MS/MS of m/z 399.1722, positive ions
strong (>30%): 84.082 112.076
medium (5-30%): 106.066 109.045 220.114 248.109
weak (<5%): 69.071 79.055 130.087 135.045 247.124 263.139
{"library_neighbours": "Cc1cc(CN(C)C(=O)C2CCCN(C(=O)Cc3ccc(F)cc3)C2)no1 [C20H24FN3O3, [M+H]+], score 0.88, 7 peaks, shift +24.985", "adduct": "[M+H]+", "neutral_mass": "398.1642", "formula": "C22H23FN2O4", "fragments": "220.114 C13H15FNO+; 112.076 C6H10NO+; 109.045 C7H6F+; 106.066 C7H8N+; 84.082 C5H10N+", "smiles": "c1cccc(C(NC(=O)C2CCCN(C(=O)Cc3ccc(F)cc3)C2)C(=O)O)c1", "instrument": "Bruker timsTOF Pro 2", "collision_energy": "40 eV", "ccs": "188.8"}
